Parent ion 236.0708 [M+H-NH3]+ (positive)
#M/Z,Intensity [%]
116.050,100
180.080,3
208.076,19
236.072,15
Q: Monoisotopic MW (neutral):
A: 252.0899
Q: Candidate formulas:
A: C15H12N2O2 (+0.8 ppm), C7H13F5N2O2 (+1.4 ppm), C12H16ClF3 (+3.2 ppm), C8H17FN4S2 (+8.8 ppm); 19 CHNOPSFCl formulas within 10 ppm
Q: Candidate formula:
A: C15H12N2O2
Q: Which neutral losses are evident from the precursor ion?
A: CO (carbon monoxide) to 208.076
Q: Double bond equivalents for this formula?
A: 11
Q: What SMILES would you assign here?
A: N#Cc1ccccc1COc1ccc(C(N)=O)cc1
Q: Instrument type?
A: Bruker timsTOF Pro 2
Q: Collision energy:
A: 20 eV
Q: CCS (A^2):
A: 150.7
